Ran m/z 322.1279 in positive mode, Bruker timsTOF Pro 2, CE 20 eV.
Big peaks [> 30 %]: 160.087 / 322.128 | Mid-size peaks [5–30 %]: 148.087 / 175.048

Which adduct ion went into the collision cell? [M+H]+. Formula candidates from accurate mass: C15H14F3N5 (+1.5 ppm), C14H18F3NO4 (+5.7 ppm), C12H23N3O3S2 (+7.9 ppm), C15H19F4NS (+9.9 ppm); 47 CHNOPSFCl formulas within 10 ppm. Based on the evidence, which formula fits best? C15H14F3N5. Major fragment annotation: 175.048 C7H6F3N2+; 160.087 C9H10N3+; 148.087 C8H10N3+. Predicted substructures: pyridine; pyrazole; trifluoromethyl. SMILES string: Cc1nn(C)c2ncc(CNc3cc(C(F)(F)F)ccn3)cc12.
